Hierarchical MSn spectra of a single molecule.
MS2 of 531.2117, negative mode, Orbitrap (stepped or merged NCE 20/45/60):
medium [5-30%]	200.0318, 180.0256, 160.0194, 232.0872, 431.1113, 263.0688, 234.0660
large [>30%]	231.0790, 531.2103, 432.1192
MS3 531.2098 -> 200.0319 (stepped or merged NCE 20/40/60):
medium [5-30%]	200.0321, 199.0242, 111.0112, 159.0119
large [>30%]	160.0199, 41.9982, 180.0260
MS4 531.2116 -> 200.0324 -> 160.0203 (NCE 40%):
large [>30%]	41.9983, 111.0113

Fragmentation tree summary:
C29H26F3N6O- -(C20H21N5)-> C9H5F3NO- -(F2H2)-> C9H3FNO-
ADDUCT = [M-H]-
FORMULA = C29H27F3N6O
SMILES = Cc1ccc(C(=O)Nc2ccc(CN3CCN(C)CC3)c(C(F)(F)F)c2)cc1C#Cc1cnc2[nH]ncc2c1
